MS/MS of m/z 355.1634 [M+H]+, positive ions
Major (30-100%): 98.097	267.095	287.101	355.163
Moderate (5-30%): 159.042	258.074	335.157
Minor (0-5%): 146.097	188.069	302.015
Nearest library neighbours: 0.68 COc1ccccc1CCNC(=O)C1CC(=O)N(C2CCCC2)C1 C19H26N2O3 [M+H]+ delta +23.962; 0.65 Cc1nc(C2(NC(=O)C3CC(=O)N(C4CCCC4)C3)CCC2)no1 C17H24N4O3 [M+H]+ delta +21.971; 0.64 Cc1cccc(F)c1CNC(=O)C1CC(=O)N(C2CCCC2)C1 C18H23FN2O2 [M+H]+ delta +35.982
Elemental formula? C18H21F3N2O2
Write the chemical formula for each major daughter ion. 335.157 C18H21F2N2O2+, 287.101 C13H14F3N2O2+, 267.095 C13H13F2N2O2+, 258.074 C12H11F3NO2+, 98.097 C6H12N+
What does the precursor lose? FH (hydrogen fluoride) to 335.157
From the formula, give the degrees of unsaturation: 8
Can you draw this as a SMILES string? O=C(NCc1ccc(C(F)(F)F)cc1)C1CC(=O)N(C2CCCC2)C1
MS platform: Bruker timsTOF Pro 2
Collision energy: 20 eV
CCS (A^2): 183.7
